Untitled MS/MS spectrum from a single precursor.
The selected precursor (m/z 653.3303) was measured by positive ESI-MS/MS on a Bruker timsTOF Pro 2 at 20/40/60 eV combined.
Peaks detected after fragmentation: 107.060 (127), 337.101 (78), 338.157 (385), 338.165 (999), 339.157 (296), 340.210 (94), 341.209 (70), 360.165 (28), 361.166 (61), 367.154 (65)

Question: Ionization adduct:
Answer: [2M+Na]+
Question: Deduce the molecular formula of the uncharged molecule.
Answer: C16H21N5O2
Question: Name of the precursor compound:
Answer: (2R,3R)-N-(5-cyclopropyl-1-methyl-1H-pyrazol-3-yl)-2-(1H-pyrazol-4-yl)oxane-3-carboxamide
Question: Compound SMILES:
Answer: Cn1nc(NC(=O)C2CCCOC2c2cn[nH]c2)cc1C1CC1
